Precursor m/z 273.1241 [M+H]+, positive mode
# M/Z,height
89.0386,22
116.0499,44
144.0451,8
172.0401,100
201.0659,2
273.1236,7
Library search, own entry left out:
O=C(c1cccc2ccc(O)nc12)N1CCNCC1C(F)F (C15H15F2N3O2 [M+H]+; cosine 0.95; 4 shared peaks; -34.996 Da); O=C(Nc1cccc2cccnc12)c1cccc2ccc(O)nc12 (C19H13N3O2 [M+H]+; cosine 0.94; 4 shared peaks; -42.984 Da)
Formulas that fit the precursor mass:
C12H17FN2O4 (-1.5 ppm), C15H16N2O3 (+2.7 ppm), C12H23ClF2S (-3.2 ppm), C13H18F2N2S (+3.5 ppm), C10H22F2N2S2 (-8.9 ppm); 27 CHNOPSFCl formulas within 10 ppm
Provide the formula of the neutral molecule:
C15H16N2O3
What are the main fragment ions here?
172.0401 C10H6NO2+, 144.0451 C9H6NO+, 116.0499 C8H6N+
Suggested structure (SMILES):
COCC1CCN1C(=O)c1cccc2ccc(O)nc12
Which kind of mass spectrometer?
Bruker timsTOF Pro 2
Collision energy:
20/40/60 eV combined
CCS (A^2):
159.1
